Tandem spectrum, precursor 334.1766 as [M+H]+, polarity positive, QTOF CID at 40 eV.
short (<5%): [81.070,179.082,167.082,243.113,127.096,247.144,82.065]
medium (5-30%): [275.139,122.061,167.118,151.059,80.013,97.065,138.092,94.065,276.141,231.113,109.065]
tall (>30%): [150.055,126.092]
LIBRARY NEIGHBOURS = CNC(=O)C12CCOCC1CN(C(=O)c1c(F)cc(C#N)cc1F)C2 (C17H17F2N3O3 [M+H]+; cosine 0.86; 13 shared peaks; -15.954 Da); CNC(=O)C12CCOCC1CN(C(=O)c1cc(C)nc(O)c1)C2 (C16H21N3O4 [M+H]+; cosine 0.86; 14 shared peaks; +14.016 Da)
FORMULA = C17H23N3O4
RDBE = 8
GROUPS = amide; pyrrolidine
SMILES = C(=O)(NC)C12CCOCC1CN(C(=O)c1onc3c1CCCC3)C2
